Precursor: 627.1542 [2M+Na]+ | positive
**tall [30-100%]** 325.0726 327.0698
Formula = C16H15ClN2O2
Instrument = Bruker timsTOF Pro 2
Collision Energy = stepped 20/40/60 eV
Ccs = 286.1
